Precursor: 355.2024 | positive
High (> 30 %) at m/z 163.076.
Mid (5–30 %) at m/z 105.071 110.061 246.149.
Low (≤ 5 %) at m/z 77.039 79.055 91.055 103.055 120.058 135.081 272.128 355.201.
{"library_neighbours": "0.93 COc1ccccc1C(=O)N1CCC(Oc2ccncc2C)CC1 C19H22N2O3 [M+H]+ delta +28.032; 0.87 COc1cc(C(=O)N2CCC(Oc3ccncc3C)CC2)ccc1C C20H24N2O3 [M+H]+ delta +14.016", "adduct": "[M+H]+", "candidate_formulas": "C14H32ClN4O2P (0.0 ppm), C21H26N2O3 (+2.2 ppm), C19H23FN6 (-4.8 ppm), C14H23FN8O2 (+6.6 ppm), C14H31FN4OS2 (+7.9 ppm); 44 CHNOPSFCl formulas within 10 ppm", "formula": "C21H26N2O3", "smiles": "COc1c(C)cc(C(=O)N2CCC(Oc3ccncc3C)CC2)cc1C", "instrument": "Bruker timsTOF Pro 2", "collision_energy": "stepped 20/40/60 eV", "ccs": "202.0"}
